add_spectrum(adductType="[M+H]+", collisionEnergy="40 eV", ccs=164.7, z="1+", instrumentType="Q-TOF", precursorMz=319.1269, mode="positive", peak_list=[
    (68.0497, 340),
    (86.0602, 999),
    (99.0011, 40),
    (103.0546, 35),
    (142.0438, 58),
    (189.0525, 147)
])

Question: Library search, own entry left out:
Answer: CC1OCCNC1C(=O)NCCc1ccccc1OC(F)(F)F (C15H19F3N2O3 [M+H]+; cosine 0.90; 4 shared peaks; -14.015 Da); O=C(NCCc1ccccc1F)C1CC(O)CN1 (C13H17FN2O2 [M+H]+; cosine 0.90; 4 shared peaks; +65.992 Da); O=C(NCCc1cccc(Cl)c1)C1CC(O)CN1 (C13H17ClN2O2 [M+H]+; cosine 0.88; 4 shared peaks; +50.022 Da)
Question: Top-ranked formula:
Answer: C14H17F3N2O3
Question: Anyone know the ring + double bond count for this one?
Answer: 6
Question: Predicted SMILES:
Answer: O=C(NCCc1ccc(OC(F)(F)F)cc1)C1CC(O)CN1
